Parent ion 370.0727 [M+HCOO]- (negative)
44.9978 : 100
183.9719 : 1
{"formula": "C15H17Cl2N3O", "smiles": "CC(C)(C)C(O)C(=Cc1ccc(Cl)cc1Cl)n1cncn1", "name": "Diniconazole", "instrument": "Orbitrap ID-X", "collision_energy": "60% (normalized)"}
